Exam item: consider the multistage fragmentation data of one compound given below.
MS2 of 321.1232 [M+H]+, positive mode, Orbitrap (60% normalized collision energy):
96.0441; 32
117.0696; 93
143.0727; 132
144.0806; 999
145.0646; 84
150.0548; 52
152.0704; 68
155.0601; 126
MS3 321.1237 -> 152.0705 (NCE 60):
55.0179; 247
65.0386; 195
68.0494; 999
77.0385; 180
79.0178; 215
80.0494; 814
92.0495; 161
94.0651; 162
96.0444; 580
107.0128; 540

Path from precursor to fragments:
C19H17N2O3+ -(C11H7NO)-> C8H10NO2+
- What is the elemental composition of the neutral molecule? C19H16N2O3
- Record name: N-(2,3-dihydro-1,4-benzodioxin-6-yl)-N'-(1-naphthyl)urea
- What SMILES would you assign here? c1cccc2c(NC(=O)Nc3ccc4c(c3)OCCO4)cccc12
